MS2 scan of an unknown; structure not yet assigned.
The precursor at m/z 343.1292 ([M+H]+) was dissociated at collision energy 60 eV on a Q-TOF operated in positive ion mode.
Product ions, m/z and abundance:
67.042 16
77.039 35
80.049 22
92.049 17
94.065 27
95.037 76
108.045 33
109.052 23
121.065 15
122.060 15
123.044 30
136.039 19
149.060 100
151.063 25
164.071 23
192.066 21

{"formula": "C18H18N2O5", "smiles": "C(C)(=O)Nc1ccc(OCC(=O)Nc2ccc3c(c2)OCCO3)cc1"}
